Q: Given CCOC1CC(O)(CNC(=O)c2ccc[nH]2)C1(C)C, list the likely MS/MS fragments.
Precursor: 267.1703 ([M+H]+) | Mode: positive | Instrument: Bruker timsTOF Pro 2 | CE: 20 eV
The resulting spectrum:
68.051	2
93.071	6
94.030	29
97.066	3
110.097	100
111.056	4
111.082	15
123.056	3
139.113	10
149.073	7
156.139	45
174.149	6
203.119	6
